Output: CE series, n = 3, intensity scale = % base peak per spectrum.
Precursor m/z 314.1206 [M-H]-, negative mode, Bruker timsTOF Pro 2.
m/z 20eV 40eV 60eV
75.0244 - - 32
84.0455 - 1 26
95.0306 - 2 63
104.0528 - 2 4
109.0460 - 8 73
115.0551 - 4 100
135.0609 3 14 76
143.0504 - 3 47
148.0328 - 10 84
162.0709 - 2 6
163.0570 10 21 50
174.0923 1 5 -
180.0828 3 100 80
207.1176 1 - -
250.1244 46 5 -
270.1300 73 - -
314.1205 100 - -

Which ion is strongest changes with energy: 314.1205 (C18H17FNO3-) at the low end, 115.0551 (C9H7-) at the high end.
Anyone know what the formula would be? C18H18FNO3
Molecular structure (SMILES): CC(Cc1cccc(F)c1)C(=O)NCc1ccc(C(=O)O)cc1
